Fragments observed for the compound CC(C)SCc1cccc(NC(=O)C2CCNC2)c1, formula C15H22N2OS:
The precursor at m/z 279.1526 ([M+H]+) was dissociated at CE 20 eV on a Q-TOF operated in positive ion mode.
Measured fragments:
(68.0501,3)[C4H6N+] (70.0659,19)[C4H8N+] (98.0606,96)[C5H8NO+] (108.0813,2)[C7H10N+] (182.1002,7)[C10H16NS+] (185.1084,10)[C12H13N2+] (186.0918,16)[C12H12NO+] (194.1003,20)[C11H16NS+] (203.1185,26)[C12H15N2O+] (237.1061,3)[C12H17N2OS+]
(250.1271,16)[C14H20NOS+] (279.1534,100)[C15H23N2OS+]
